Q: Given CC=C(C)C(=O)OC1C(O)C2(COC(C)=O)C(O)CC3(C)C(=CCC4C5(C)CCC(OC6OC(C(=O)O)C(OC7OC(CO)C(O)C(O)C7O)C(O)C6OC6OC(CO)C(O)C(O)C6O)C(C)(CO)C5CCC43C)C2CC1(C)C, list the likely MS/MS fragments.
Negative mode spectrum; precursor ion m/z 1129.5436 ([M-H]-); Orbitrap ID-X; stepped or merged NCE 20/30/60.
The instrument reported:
m/z (Th),RelativeIntensity,Annotation
59.0135,42,C2H3O2-
71.0135,61,C3H3O2-
85.0292,100,C4H5O2-
87.0084,6,C3H3O3-
89.0241,85,C3H5O3-
95.0135,27,C5H3O2-
99.0448,30,C5H7O2-
101.0241,71,C4H5O3-
113.0241,51,C5H5O3-
119.0347,47,C4H7O4-
131.0347,7,C5H7O4-
139.0034,50,
143.0346,10,C6H7O4-
149.0454,5,C5H9O5-
161.0453,14,C6H9O5-
179.0556,16,C6H11O6-
